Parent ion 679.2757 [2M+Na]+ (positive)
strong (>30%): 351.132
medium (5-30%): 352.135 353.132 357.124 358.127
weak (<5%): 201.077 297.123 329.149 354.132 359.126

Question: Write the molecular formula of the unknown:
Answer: C18H20N2O4
Question: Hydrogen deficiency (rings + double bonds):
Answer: 10
Question: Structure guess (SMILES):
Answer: CCc1cccc(C(=O)OC)c1NC(=O)c1noc2c1CCCC2
Question: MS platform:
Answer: Bruker timsTOF Pro 2
Question: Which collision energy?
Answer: stepped 20/40/60 eV
Question: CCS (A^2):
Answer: 258.3
